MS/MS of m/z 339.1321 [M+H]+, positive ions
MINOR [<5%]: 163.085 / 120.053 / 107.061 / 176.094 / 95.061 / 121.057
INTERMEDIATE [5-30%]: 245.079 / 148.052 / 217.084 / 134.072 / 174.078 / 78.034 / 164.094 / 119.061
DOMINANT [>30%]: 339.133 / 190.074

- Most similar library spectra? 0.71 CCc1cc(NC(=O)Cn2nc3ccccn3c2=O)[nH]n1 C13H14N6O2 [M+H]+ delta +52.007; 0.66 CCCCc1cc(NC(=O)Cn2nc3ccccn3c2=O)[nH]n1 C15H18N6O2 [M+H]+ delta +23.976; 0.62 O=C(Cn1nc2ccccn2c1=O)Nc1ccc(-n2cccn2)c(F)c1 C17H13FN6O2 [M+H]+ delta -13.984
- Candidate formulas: C18H21F2O2P (+0.3 ppm), C15H14N8O2 (+2.5 ppm), C14H19ClN6O2 (-2.9 ppm); 70 CHNOPSFCl formulas within 10 ppm
- Suggest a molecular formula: C15H14N8O2
- Determine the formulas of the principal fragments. 190.074 C8H8N5O+; 148.052 C7H6N3O+; 134.072 C7H8N3+
- Propose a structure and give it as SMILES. Cn1ccnc1-c1cc(NC(=O)Cn2nc3ccccn3c2=O)[nH]n1
- Compound: N-[3-(1-methyl-1H-imidazol-2-yl)-1H-pyrazol-5-yl]-2-{3-oxo-2H,3H-[1,2,4]triazolo[4,3-a]pyridin-2-yl}acetamide
- MS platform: Bruker timsTOF Pro 2
- Energy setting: 20/40/60 eV combined
- CCS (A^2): 183.6
